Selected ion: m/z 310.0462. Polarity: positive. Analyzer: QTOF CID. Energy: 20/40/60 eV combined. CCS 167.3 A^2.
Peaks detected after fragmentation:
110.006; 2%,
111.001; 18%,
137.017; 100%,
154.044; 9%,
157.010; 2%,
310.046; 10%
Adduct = [M+H]+
Neutral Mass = 309.0384
Precursor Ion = C13H10F2N3O2S+
Fragments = 154.044 C6H8N3S+
Formula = C13H9F2N3O2S
Rdbe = 10
Groups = amide; phenol; benzene ring; imidazole; thiazole; aryl fluoride
Smiles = O=C(NCc1cn2ccsc2n1)c1c(O)cc(F)cc1F
